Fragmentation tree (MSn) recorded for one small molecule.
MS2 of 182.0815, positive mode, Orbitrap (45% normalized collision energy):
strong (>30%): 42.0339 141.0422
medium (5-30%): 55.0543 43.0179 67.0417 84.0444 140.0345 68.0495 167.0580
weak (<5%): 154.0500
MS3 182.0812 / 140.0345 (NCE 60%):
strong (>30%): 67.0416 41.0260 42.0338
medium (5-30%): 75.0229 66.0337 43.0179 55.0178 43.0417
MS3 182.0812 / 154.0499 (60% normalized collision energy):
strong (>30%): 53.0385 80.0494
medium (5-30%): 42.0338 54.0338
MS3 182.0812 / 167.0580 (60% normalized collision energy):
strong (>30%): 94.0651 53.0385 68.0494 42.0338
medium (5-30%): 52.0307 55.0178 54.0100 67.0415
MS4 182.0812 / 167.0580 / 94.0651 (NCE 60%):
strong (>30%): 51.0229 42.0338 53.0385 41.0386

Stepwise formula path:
C9H12NO3+, minus C3H6 gives C6H6NO3+
C9H12NO3+, minus C2H4 gives C7H8NO3+
C9H12NO3+, minus CH3 gives C8H9NO3+, minus C2HO3 gives C6H8N+
Which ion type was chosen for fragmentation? [M+H]+. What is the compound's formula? C9H11NO3. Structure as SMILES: Cc1nc(CC2CC2)oc1C(=O)O.
